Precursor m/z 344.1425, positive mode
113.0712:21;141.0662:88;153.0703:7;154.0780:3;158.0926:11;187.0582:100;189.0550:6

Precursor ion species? [M+H]+
How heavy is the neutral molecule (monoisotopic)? 343.1354
Suggest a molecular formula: C18H21N3O2S
Formula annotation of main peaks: 187.0582 C12H11S+; 141.0662 C6H9N2O2+; 113.0712 C5H9N2O+
What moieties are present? amide; urea; benzene ring; thiophene
Identify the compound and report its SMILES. O=C(CN1CCCNC1=O)NC(Cc1ccccc1)c1cccs1
MS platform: Bruker timsTOF Pro 2
CE: 20 eV
CCS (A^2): 179.9
